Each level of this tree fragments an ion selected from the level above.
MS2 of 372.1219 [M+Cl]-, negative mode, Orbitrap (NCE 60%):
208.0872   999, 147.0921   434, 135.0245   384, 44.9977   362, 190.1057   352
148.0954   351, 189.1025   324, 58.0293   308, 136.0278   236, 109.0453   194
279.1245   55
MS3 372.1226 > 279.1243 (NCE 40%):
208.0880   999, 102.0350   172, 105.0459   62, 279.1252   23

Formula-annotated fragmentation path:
C18H19ClN5O2- -(C2H4ClNO)-> C16H15N4O-
formula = C18H19N5O2
smiles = N(C(=O)CCNC(=O)NC)c1ccc(-n2ncc3ccccc32)cc1
